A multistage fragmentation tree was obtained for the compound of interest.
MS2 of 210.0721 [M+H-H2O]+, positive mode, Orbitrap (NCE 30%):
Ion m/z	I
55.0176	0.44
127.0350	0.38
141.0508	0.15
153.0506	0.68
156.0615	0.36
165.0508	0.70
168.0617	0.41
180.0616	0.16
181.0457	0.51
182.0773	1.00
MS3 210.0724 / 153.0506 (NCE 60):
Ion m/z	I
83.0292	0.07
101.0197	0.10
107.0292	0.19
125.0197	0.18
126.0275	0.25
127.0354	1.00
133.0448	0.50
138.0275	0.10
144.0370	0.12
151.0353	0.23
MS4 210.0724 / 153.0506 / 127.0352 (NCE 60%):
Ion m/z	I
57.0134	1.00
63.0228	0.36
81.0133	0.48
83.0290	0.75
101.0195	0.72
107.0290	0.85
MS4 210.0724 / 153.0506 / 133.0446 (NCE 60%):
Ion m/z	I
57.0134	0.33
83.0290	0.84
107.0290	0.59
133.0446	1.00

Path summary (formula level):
C11H10F2NO+, minus C2H3NO gives C9H7F2+, minus C2H2 gives C7H5F2+
C11H10F2NO+, minus C2H3NO gives C9H7F2+, minus FH gives C9H6F+
Formula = C11H11F2NO2
Smiles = O=C(O)C1CNCC1c1ccc(F)cc1F
Name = (3S,4R)-4-(2,4-DIFLUOROPHENYL)PYRROLIDINE-3-CARBOXYLIC ACID
